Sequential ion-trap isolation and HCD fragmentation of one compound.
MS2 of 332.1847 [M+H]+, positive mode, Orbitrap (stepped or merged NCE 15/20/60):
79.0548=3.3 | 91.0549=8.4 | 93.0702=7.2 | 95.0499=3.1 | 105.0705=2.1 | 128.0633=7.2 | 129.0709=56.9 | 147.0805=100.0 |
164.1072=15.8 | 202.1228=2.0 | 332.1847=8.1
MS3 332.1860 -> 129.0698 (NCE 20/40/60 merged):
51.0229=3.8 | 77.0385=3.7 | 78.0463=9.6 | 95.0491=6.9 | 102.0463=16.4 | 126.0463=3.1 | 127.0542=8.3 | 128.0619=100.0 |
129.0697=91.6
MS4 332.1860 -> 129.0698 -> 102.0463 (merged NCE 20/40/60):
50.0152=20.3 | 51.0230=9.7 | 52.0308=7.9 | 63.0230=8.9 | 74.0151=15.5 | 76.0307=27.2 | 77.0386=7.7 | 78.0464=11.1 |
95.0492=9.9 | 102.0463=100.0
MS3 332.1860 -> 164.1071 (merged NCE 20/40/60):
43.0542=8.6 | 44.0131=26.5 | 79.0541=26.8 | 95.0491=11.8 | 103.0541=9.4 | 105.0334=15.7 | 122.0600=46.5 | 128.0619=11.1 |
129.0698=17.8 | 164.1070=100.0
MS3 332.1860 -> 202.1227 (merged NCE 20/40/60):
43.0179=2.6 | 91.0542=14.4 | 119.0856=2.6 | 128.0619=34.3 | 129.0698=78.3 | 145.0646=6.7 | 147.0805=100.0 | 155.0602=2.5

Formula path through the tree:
C19H26NO4+ -(C9H17NO4)-> C10H9+ -(C2H3)-> C8H6+
C19H26NO4+ -(C9H12O3)-> C10H14NO+
C19H26NO4+ -(C6H10O3)-> C13H16NO+
{"formula": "C19H25NO4", "smiles": "CC(C)c1ccccc1C(=O)NC1CCOC2(C1)CC(C(=O)O)C2"}
